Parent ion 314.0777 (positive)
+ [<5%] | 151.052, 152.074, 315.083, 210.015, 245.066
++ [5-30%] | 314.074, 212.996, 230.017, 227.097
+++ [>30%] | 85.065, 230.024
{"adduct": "[M+H]+", "formula": "C10H14F3N3O3S", "smiles": "CC1(NS(=O)(=O)c2cnn(CC(F)(F)F)c2)CCOC1", "name": "N-(3-methyloxolan-3-yl)-1-(2,2,2-trifluoroethyl)-1H-pyrazole-4-sulfonamide", "instrument": "Bruker timsTOF Pro 2", "collision_energy": "20 eV", "ccs": "163.2"}
